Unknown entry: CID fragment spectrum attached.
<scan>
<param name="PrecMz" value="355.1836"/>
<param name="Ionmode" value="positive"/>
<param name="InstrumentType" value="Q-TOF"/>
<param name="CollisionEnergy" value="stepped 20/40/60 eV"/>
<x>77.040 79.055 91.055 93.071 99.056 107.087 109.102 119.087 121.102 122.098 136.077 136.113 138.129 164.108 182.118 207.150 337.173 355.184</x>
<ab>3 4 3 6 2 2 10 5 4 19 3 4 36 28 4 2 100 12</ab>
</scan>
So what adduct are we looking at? [M+H]+
What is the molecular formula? C18H24F2N2O3
List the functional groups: alcohol; urea; benzene ring; piperidine; aryl fluoride
Translate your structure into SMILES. O=C(NCCOc1ccc(F)cc1F)N1CCC2(O)CCCCC2C1
